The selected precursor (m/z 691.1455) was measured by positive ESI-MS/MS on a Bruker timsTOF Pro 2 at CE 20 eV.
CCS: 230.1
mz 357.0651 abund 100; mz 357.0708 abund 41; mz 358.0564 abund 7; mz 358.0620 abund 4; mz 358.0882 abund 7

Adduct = [2M+Na]+
Neutral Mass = 334.0787
Formula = C16H15FN2O3S
